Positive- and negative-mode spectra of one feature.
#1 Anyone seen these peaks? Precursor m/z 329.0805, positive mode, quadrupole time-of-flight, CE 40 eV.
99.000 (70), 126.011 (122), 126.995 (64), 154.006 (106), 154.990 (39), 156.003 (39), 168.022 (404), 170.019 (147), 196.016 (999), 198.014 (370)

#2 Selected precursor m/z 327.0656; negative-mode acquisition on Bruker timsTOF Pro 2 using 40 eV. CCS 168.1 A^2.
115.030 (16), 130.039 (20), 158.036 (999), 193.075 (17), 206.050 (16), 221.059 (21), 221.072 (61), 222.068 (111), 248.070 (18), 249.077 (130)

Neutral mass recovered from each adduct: 328.0732 from 329.0805 as [M+H]+, 328.0729 from 327.0656 as [M-H]-.
Formula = C16H13ClN4O2
Fragments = from the [M+H]+ precursor, 196.016 C9H7ClNO2+; 168.022 C8H7ClNO+; 154.006 C7H5ClNO+; 126.011 C6H5ClN+
Smiles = O=C(Nc1ccc2c[nH]nc2c1)c1cc(NC(C)=O)ccc1Cl
